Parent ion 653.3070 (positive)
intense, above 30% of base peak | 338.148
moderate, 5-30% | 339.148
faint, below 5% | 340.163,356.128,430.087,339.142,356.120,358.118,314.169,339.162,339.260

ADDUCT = [2M+Na]+
NEUTRAL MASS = 315.1583
FORMULA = C17H21N3O3
FRAGMENTS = 338.148 C17H21N3NaO3+
INSTRUMENT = Bruker timsTOF Pro 2
COLLISION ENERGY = 20 eV
CCS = 238.5
